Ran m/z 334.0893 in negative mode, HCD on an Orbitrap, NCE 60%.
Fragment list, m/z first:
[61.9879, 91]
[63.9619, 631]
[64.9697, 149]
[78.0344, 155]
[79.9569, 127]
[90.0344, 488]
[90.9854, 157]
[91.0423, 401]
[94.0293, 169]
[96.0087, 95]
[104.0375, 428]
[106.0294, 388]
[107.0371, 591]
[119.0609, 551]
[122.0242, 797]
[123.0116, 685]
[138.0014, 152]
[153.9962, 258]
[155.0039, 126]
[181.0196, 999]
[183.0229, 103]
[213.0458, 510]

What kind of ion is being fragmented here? [M-H]-
Ion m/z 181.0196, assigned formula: C8H7NO2S-
Which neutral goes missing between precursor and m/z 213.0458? C3H9N2OS
Q: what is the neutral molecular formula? C12H21N3O4S2
In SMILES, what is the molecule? CN=S(=O)(c1ccc(NS(=O)(=O)CCOC)cc1)N(C)C
Proper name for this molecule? 4-(2-methoxyethanesulfonamido)-N,N,N-trimethylbenzene-1-sulfonoimidamide
